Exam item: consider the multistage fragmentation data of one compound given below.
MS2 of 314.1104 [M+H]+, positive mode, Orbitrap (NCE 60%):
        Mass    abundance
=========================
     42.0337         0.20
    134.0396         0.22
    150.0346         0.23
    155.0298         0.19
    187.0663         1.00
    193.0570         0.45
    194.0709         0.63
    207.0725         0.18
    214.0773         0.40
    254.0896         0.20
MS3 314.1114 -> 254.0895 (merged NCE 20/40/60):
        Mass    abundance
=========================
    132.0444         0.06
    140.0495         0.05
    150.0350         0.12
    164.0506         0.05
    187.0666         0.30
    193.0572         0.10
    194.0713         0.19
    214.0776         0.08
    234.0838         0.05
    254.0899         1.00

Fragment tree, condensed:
C14H15F3N3O2+ -(C2H4O2)-> C12H11F3N3+
What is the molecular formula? C14H14F3N3O2
Please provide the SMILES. n1cc(NC(=O)C(OC)c2ccccc2C(F)(F)F)cn1C
